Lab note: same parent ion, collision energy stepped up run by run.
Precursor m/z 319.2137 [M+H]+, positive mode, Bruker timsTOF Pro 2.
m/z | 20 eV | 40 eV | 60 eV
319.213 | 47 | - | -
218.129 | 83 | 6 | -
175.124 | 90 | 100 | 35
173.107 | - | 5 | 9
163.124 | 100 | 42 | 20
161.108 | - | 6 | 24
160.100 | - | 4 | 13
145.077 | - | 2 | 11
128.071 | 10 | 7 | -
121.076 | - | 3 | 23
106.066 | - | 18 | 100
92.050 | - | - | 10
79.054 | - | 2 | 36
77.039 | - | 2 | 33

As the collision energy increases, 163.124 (C10H15N2+) gives way to 106.066 (C7H8N+) as the dominant ion.
Fragments	218.129 C12H16N3O+; 175.124 C11H15N2+; 163.124 C10H15N2+; 161.108 C10H13N2+; 160.100 C10H12N2+; 145.077 C9H9N2+; 128.071 C6H10NO2+; 121.076 C7H9N2+
Formula	C17H26N4O2
Smiles	Cc1ccc(CNC(=O)N2CCOCC2C)c(N2CCCC2)n1
